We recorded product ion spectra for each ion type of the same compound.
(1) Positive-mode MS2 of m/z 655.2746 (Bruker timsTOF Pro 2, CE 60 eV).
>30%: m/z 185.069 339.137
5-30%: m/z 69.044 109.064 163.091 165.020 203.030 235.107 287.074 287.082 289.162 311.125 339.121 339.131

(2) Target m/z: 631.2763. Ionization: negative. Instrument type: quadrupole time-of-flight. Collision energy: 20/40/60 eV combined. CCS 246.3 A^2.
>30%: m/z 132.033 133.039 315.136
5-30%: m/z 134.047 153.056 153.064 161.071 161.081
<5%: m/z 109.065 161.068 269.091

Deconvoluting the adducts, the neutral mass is 316.1427 from 655.2746 as [2M+Na]+, 316.1418 from 631.2763 as [2M-H]-.
Neutral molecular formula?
C17H20N2O4
Which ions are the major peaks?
from the [2M-H]- precursor, 315.136 C17H19N2O4-; 161.071 C9H9N2O-; 153.056 C8H9O3-; 133.039 C7H5N2O-; 132.033 C7H4N2O-
Give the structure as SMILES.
CCOc1ccc(C#N)cc1NC(=O)CC1(C(=O)O)CCCC1
